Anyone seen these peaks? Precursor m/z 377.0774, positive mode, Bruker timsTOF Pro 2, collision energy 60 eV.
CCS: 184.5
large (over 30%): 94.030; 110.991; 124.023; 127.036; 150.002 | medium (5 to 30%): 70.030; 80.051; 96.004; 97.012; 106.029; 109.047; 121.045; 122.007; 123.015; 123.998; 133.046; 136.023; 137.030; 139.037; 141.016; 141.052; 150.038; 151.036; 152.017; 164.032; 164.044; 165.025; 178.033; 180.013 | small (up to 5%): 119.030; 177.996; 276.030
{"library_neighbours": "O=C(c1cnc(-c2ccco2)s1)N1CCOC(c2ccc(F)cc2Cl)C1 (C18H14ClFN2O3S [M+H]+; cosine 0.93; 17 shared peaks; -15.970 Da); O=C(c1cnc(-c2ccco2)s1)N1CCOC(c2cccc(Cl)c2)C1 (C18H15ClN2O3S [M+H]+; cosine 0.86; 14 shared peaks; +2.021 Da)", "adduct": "[M+H]+", "neutral_mass": "376.0693", "formula": "C18H14F2N2O3S", "fragments": "164.044 C10H6F2+, 151.036 C9H5F2+, 141.052 C8H7F2+, 139.037 C8H5F2+, 127.036 C7H5F2+", "groups": "amide, benzene ring, morpholine, furan, thiazole, aryl fluoride", "smiles": "O=C(c1cnc(-c2ccco2)s1)N1CCOC(c2ccc(F)cc2F)C1"}
